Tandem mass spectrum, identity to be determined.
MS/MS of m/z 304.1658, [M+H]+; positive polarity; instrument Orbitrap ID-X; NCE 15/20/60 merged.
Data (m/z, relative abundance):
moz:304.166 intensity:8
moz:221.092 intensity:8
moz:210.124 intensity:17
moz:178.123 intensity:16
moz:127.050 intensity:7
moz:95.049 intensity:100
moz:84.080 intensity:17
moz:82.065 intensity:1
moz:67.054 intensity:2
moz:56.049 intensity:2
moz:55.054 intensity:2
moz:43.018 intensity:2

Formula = C16H21N3O3
Smiles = COc1cnc(OC2CCN(Cc3ccc(C)o3)CC2)nc1
